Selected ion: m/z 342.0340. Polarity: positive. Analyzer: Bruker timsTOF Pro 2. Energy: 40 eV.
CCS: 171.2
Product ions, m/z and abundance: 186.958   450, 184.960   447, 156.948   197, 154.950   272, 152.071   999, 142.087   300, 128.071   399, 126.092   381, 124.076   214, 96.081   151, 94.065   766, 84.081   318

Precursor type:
[M+H]+
Empirical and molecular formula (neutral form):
C14H16BrNO4
Substructure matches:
carboxylic acid; amide; benzene ring; piperidine; aryl bromide
Which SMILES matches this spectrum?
c1(OCC(=O)N2CCCC(C(=O)O)C2)cccc(Br)c1
